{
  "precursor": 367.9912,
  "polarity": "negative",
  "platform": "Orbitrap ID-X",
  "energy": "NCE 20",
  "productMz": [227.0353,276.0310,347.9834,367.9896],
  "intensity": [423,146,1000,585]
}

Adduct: [M-H]-
Candidate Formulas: C12H3ClF3N7O2 (-1.1 ppm), C11H13Cl2F4NO2S (+1.2 ppm), C14H7Cl2F2N5O (-3.0 ppm), C15H10ClF2N3S2 (+3.3 ppm), C13H7NO12 (+4.5 ppm); 77 CHNOPSFCl formulas within 5 ppm
Formula: C14H7Cl2F2N5O
Fragments: 347.9834 C14H5Cl2FN5O-; 276.0310 C14H3FN5O-
Name: 4,5-dichloro-2-[6-(2,6-difluoroanilino)-4-pyrimidinyl]-3(2H)-pyridazinone
Smiles: O=c1c(Cl)c(Cl)cnn1-c1cc(Nc2c(F)cccc2F)ncn1
